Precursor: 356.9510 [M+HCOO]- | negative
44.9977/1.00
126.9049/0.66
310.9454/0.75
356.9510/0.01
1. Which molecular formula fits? C8H10ClIN2O
2. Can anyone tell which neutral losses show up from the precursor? CH2O2 (formic acid from the adduct) to 310.9454
3. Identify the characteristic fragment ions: 126.9049 = iodide
4. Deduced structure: CC(CO)Nc1cc(I)c(Cl)cn1
5. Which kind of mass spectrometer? Orbitrap ID-X
6. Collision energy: merged NCE 15/20/60
